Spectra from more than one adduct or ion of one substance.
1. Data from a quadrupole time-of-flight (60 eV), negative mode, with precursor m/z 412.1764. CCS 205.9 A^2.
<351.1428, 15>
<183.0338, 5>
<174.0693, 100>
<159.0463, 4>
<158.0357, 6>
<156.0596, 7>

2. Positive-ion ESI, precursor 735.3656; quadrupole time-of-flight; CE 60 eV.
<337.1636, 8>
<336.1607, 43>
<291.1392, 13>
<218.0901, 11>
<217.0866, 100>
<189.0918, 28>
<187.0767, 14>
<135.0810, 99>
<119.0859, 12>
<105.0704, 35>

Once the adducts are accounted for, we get 367.1782 from 412.1764 as [M+HCOO]-; 367.1792 from 735.3656 as [2M+H]+.
Assigned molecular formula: C22H25NO4
Formula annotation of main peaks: from the [M+HCOO]- precursor, 183.0338 C11H5NO2-; 174.0693 C11H10O2-; 159.0463 C10H7O2-; 156.0596 C11H8O-
Report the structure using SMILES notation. COCc1ccc(CNC(=O)C2CC23CCOc2ccc(OC)cc23)cc1
